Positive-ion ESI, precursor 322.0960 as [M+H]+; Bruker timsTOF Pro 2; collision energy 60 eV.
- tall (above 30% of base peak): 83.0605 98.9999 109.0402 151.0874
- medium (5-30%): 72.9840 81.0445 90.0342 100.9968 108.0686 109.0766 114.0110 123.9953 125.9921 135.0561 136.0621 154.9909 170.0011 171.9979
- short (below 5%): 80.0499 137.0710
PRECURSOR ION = C15H17ClN3O3+
FORMULA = C15H16ClN3O3
GROUPS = carboxylic acid, amide, benzene ring, pyrazole, aryl chloride
SMILES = CC(C)c1cc(C(=O)Nc2cc(Cl)cc(C(=O)O)c2)n(C)n1
